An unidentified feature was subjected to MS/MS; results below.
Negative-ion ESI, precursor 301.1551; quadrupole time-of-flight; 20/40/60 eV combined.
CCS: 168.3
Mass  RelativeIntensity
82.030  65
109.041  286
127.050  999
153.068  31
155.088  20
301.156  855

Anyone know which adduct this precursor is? [M-H]-. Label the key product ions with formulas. 153.068 C7H9N2O2-, 127.050 C5H7N2O2-, 109.041 C5H5N2O-, 82.030 C4H4NO-. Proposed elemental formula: C17H22N2O3. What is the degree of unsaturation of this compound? 8. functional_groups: amide, lactam, alcohol, benzene ring, piperidine. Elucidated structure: O=C1CCC(C(=O)N2CCC(c3ccccc3CO)CC2)N1.
